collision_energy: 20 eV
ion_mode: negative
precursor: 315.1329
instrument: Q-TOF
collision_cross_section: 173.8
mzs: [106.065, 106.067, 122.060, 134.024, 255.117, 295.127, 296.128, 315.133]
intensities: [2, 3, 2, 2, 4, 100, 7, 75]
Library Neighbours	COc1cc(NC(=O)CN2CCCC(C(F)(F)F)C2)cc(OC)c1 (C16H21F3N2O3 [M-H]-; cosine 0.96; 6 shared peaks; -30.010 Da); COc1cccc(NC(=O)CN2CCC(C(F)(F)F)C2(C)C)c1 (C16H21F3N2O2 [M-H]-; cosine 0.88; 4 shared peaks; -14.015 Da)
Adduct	[M-H]-
Formula	C15H19F3N2O2
Fragments	295.127 C15H17F2N2O2-
Smiles	COc1cccc(NC(=O)CN2CCCC(C(F)(F)F)C2)c1
